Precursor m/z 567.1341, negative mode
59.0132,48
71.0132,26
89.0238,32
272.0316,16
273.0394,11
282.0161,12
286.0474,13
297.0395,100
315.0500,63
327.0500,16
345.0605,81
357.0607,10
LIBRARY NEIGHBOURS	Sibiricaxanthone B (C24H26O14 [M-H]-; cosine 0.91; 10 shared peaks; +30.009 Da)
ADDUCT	[M-H]-
FORMULA	C25H28O15
PRECURSOR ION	C25H27O15-
NP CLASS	Shikimates and Phenylpropanoids; Xanthones
SMILES	COc1cc2c(=O)c3c(O)c(C4OC(CO)C(O)C(O)C4OC4OCC(O)(CO)C4O)c(O)cc3oc2cc1O
NAME	Polygalaxanthone XI
INSTRUMENT	Orbitrap ID-X
COLLISION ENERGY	NCE 45%
